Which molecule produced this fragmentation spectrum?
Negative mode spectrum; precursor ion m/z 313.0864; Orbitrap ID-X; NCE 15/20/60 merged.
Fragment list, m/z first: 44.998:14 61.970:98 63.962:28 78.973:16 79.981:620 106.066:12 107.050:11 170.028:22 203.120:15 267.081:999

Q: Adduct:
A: [M+HCOO]-
Q: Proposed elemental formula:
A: C12H16N2O3S
Q: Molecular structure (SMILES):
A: N(CC1CC1)C(=O)c1cc(C)ccc1S(N)(=O)=O
